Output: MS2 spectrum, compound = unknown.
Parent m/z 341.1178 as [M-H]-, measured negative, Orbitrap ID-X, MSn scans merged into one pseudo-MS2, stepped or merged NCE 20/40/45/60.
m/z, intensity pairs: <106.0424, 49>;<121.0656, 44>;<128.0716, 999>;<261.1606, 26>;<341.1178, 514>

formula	C15H22N2O5S
name	1-{[2-(3-methoxyphenyl)ethyl]sulfamoyl}piperidine-4-carboxylic acid
smiles	COc1cccc(CCNS(=O)(=O)N2CCC(C(=O)O)CC2)c1
